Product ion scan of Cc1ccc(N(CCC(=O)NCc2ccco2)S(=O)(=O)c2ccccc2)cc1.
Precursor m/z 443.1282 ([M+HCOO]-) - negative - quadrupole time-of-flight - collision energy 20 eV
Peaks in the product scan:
30-100%: [246.0596 [C13H12NO2S-]]
5-30%: [397.1214 [C21H21N2O4S-], 141.0016 [C6H5O2S-]]
CCS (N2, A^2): 202.3
